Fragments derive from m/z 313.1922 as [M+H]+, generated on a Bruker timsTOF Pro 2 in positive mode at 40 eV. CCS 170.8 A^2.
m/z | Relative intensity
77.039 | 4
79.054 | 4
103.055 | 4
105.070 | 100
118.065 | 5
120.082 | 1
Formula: C19H24N2O2
Precursor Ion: C19H25N2O2+
Fragments: 118.065 C8H8N+; 105.070 C8H9+; 79.054 C6H7+
Diagnostic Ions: 77.039 = phenyl
Smiles: COCc1ccccc1CNC(=O)N(C)Cc1ccccc1C
Name: 3-{[2-(methoxymethyl)phenyl]methyl}-1-methyl-1-[(2-methylphenyl)methyl]urea
